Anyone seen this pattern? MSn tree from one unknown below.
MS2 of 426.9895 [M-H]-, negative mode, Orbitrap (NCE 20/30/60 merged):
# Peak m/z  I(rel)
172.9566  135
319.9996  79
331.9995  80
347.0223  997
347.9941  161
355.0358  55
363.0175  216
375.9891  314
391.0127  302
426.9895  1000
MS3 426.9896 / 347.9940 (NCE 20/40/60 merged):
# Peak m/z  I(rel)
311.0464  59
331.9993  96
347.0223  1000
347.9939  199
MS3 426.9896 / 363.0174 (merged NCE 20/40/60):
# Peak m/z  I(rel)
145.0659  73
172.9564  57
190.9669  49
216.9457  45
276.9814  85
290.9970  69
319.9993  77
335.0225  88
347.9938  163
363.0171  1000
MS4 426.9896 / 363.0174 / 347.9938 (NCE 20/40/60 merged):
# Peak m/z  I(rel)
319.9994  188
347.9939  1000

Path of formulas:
C19H14Cl3O5-, minus C2H4ClO gives C17H10Cl2O4-
C19H14Cl3O5-, minus CHClO gives C18H13Cl2O4-, minus CH3 gives C17H10Cl2O4-
formula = C19H15Cl3O5
class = Phenylpropanoids and polyketides > Depsides and depsidones
np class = Polyketides; Aromatic polyketides; Depsidones
name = Ustin
smiles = CC=C(C)c1c(Cl)c(O)c(C)c2c1Oc1c(Cl)c(O)c(Cl)c(C)c1C(=O)O2
reported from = Aspergillus nidulans, Aspergillus unguis
